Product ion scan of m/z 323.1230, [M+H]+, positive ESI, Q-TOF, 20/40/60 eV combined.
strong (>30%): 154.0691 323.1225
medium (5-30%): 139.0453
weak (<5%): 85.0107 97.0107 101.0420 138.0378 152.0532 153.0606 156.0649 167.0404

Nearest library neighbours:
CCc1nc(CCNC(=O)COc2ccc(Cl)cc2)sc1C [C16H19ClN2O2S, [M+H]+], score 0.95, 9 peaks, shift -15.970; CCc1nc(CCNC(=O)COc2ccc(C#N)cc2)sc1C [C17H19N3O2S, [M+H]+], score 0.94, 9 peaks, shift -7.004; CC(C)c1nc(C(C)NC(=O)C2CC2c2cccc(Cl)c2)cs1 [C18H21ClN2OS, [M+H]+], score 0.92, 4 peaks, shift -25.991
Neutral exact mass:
322.1151
Chemical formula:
C16H19FN2O2S
In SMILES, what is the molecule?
CCc1nc(CCNC(=O)COc2ccccc2F)sc1C
